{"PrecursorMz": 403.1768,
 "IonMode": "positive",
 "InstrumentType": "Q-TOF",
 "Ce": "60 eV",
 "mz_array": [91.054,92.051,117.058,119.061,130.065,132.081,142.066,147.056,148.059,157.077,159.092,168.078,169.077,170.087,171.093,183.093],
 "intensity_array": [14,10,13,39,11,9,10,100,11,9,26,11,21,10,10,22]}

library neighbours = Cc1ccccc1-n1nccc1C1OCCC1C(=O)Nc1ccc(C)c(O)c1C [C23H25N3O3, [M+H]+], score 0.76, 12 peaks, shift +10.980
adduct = [M+H]+
formula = C23H22N4O3
fragments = 183.093 C12H11N2+, 169.077 C11H9N2+, 159.092 C10H11N2+, 147.056 C8H7N2O+, 119.061 C7H7N2+
name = (2S,3S)-2-[1-(2-methylphenyl)-1H-pyrazol-5-yl]-N-(2-oxo-2,3-dihydro-1H-indol-5-yl)oxolane-3-carboxamide
smiles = c1ccc(-n2nccc2C2OCCC2C(=O)Nc2ccc3c(c2)CC(=O)N3)c(C)c1
